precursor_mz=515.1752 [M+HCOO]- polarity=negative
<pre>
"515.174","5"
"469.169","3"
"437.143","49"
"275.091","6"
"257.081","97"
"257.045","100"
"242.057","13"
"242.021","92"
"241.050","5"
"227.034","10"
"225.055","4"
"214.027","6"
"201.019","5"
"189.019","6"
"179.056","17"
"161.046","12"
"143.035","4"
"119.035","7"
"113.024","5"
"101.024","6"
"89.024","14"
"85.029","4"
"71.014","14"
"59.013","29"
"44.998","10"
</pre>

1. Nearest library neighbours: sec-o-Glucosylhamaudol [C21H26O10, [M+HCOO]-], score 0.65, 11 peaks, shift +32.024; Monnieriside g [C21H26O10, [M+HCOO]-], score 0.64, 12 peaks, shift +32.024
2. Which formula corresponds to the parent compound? C22H30O11
3. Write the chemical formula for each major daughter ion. 437.143 C21H25O10-; 257.081 C15H13O4-; 59.013 C2H3O2-
4. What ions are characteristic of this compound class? 59.013 = acetate or sugar cross-ring ion
5. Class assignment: Fatty acyl glycosides
6. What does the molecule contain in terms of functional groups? alcohol, methoxy, glycoside, benzene ring
7. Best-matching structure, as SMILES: COc1cc2oc(=O)ccc2c(OC)c1CC(O)C(C)(C)OC1OC(CO)C(O)C(O)C1O
8. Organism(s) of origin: Toddalia asiatica
9. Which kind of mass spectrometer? Orbitrap ID-X
10. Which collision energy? NCE 15/20/60 merged
